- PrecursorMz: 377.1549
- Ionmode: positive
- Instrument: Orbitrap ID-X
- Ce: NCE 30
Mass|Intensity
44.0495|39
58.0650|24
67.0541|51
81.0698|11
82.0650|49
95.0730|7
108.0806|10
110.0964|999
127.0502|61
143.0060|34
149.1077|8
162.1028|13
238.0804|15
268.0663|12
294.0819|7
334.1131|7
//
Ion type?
[M+H]+
Which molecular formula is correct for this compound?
C19H22ClFN4O
Enter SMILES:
CN1CC2C(C1)C2CN(Cc1ccc(F)c(Cl)c1)C(=O)c1cn(C)cn1
